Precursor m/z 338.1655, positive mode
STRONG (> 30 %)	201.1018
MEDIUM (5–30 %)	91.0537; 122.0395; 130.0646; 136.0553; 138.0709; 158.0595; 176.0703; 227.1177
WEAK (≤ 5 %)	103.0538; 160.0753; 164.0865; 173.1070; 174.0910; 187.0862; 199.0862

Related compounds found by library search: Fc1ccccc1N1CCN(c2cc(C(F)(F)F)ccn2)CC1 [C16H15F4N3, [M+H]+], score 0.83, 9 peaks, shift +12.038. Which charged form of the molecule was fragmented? [M+H]+. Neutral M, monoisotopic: 337.1590. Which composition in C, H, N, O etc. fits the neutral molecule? C20H20FN3O. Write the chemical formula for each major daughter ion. 227.1177 C14H15N2O+, 201.1018 C12H13N2O+, 158.0595 C10H8NO+, 138.0709 C8H9FN+, 136.0553 C8H7FN+, 130.0646 C9H8N+, 122.0395 C7H5FN+. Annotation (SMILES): c1c(O)ccc2c(C)cc(N3CCN(c4ccc(F)cc4)CC3)nc12. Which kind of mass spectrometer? Orbitrap ID-X. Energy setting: NCE 60.
